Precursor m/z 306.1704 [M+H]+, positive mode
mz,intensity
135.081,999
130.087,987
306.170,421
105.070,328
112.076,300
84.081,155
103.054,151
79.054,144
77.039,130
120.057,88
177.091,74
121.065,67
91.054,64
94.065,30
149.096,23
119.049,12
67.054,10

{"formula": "C17H23NO4", "fragments": "135.081 C9H11O+, 130.087 C6H12NO2+, 112.076 C6H10NO+, 105.070 C8H9+, 103.054 C8H7+, 84.081 C5H10N+, 79.054 C6H7+, 77.039 C6H5+", "smiles": "COc1cccc(C(C)CC(=O)N2CCC(C(=O)O)CC2)c1", "name": "1-[3-(3-methoxyphenyl)butanoyl]piperidine-4-carboxylic acid", "instrument": "Bruker timsTOF Pro 2", "collision_energy": "stepped 20/40/60 eV", "ccs": "173.8"}
